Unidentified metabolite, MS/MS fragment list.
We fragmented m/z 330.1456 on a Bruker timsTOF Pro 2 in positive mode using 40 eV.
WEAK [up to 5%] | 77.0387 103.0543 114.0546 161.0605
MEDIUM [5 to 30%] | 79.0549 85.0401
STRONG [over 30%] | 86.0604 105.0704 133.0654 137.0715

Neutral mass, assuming [M+H]+: 330.1456 - 1.0073 = 329.1383 Da.
We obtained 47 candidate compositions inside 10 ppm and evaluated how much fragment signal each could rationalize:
C18H15N7 -1.7 ppm, 100%
C17H19N3O4 +2.3 ppm, 100%
C17H20ClN5 -7.3 ppm, 100%
Fragment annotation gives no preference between C17H19N3O4 and C18H15N7; C17H19N3O4 is the formula (+2.3 ppm, RDBE 10).
Identify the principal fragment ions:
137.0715 C7H9N2O+, loss of C10H11NO3
133.0654 C9H9O+, loss of C8H11N3O3
105.0704 C8H9+, loss of C9H11N3O4
103.0543 C8H7+, loss of C9H13N3O4
86.0604 C4H8NO+, loss of C13H12N2O3
85.0401 C3H5N2O+, loss of C14H15NO3
79.0549 C6H7+, loss of C11H13N3O4
77.0387 C6H5+, loss of C11H15N3O4; phenyl
Cleaved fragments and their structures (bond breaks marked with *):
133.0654 *C1Oc2ccccc2C1C
105.0704 *c1ccccc1C(*)C
103.0543 *c1ccccc1C(*)C
86.0604 *C1COCCN1*
Hence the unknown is Cc1nnc(C2COCCN2C(=O)C2Oc3ccccc3C2C)o1, corresponding to C17H19N3O4.
